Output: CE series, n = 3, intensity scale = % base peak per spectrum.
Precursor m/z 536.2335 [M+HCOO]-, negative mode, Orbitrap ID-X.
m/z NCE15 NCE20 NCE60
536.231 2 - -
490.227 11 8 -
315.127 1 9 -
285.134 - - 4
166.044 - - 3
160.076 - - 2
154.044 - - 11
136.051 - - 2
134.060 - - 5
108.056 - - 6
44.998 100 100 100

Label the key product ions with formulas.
490.227 C27H32N5O2S-
Formula:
C27H33N5O2S
Which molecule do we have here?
2-({6-[4-(2-METHOXYPHENYL)PIPERAZIN-1-YL]PYRIMIDIN-4-YL}SULFANYL)-N-(4-PHENYLBUTAN-2-YL)ACETAMIDE
Putative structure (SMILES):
COc1ccccc1N1CCN(c2cc(SCC(=O)NC(C)CCc3ccccc3)ncn2)CC1
